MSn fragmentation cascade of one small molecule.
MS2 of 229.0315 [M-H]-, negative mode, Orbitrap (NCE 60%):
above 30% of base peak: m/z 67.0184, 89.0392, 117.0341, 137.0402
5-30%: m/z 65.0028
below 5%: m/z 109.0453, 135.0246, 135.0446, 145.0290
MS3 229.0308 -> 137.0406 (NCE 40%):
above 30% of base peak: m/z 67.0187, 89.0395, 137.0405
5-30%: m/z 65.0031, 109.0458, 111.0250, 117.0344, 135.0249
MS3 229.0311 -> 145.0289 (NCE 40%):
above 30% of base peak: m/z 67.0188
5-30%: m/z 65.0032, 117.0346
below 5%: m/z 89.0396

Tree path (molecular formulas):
C10H7F2O4- -(C2HFO3)-> C8H6FO-
C10H7F2O4- -(CH2F2O2)-> C9H5O2-
1. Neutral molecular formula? C10H8F2O4
2. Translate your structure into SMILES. O=C(O)C1Cc2ccc(OC(F)F)cc2O1
